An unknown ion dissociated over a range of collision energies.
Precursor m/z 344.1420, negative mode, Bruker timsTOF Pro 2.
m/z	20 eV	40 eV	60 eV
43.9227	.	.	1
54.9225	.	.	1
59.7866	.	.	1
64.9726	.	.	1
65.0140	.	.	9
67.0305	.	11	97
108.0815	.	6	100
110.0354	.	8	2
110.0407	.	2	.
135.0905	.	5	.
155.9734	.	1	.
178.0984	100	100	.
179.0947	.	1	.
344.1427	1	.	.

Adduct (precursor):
[M-H]-
Main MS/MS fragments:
178.0984 C9H12N3O-, 67.0305 C3H3N2-
Formula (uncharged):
C18H20FN3O3
Can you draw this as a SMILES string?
O=C(NCC(C(=O)O)c1ccc(F)cc1)c1ccnn1C1CCCC1
